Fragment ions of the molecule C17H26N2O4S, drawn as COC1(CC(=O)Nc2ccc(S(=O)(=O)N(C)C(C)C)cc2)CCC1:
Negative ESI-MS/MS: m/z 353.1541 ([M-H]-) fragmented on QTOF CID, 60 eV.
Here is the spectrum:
moz:91.0436 relInt:44 annotation:C6H5N-, moz:93.0350 relInt:38 annotation:C6H5O-, moz:107.0381 relInt:11 annotation:C6H5NO-, moz:118.0305 relInt:100 annotation:C7H4NO-, moz:134.0254 relInt:10, moz:185.0850 relInt:16, moz:189.0804 relInt:11 annotation:C11H11NO2-, moz:217.1121 relInt:37 annotation:C13H15NO2-
CCS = 190.3
